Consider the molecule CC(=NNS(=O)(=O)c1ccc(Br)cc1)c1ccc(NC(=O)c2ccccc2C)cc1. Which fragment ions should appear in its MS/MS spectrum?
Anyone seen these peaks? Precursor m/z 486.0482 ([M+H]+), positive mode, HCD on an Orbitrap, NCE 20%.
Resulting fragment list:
tall [> 30 %]: 266.1291 [C16H16N3O+], 486.0484 [C22H21BrN3O3S+]. medium [5–30 %]: 119.0490 [C8H7O+], 267.1369. short [≤ 5 %]: 133.1012, 236.1073 [C16H14NO+], 251.1183 [C16H15N2O+].
